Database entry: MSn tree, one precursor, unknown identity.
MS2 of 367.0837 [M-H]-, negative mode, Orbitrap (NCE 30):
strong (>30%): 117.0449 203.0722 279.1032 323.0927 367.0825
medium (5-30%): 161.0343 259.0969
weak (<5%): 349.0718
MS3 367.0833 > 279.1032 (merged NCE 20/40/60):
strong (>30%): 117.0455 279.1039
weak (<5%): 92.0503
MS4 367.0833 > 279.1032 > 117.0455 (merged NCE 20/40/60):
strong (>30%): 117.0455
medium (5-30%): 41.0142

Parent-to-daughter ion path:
C18H12FN4O4- -(C2O4)-> C16H12FN4-
Q: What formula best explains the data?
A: C18H13FN4O4
Q: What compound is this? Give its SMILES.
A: O=C(O)c1ccc(Nc2nc(Nc3cccc(C(=O)O)c3)ncc2F)cc1
